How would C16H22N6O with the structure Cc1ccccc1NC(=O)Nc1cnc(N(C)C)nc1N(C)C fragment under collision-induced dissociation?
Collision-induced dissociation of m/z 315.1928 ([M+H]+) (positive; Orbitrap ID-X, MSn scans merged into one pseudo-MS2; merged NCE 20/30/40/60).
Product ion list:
big peaks (> 30 %)	208.1192 [C9H14N5O+] 315.1932 [C16H23N6O+]
mid-size peaks (5–30 %)	164.0691 [C7H8N4O+] 182.1399 [C8H16N5+] 180.1243 [C8H14N5+] 193.0957 [C8H11N5O+] 83.0603 111.0552
